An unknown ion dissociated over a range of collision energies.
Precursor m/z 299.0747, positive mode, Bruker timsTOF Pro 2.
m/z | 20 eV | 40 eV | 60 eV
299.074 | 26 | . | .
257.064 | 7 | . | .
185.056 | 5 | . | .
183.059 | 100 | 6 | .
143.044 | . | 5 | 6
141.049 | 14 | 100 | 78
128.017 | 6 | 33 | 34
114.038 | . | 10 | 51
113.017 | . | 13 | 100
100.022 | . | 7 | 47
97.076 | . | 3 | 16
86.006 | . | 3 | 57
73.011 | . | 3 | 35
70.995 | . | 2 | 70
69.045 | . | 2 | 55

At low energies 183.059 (C8H11N2OS+) dominates the spectrum; 113.017 (C4H5N2S+) does so at high energies.
Adduct	[M+H]+
Fragments	183.059 C8H11N2OS+; 141.049 C6H9N2S+; 113.017 C4H5N2S+; 100.022 C4H6NS+; 86.006 C3H4NS+
Formula	C10H14N6OS2
Smiles	CCN(C(C)=O)c1nc(CSc2nnc(N)[nH]2)cs1
